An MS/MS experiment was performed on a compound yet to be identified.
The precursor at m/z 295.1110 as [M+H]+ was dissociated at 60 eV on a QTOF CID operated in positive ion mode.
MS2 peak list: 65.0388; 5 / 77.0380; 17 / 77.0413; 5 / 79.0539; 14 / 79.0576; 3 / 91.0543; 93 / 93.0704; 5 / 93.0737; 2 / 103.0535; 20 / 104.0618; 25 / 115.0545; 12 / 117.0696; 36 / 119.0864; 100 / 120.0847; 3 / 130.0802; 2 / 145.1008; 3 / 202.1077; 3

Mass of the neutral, [M+H]+ basis: 295.1110 - 1.0073 = 294.1037 Da
formula_candidates=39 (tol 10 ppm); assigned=C14H18N2O3S; error=-0.3 ppm; rdbe=7
With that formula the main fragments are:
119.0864 C9H11+, loss of C5H8N2O3S
117.0696 C9H9+, loss of C5H10N2O3S
104.0618 C8H8+, loss of C6H11N2O3S
103.0535 C8H7+, loss of C6H12N2O3S
93.0704 C7H9+, loss of C7H10N2O3S
91.0543 C7H7+, loss of C7H12N2O3S; benzyl/tropylium
77.0380 C6H5+, loss of C8H14N2O3S; phenyl
Annotated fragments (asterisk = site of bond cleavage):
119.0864 *Cc1cc(C)ccc1C
117.0696 *Cc1cc(C)ccc1C
104.0618 *c1cc(C)ccc1C
103.0535 *c1cc(C)ccc1C
Our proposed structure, n1nc(C(C)S(=O)(=O)Cc2cc(C)ccc2C)oc1C, matches the formula C14H18N2O3S.
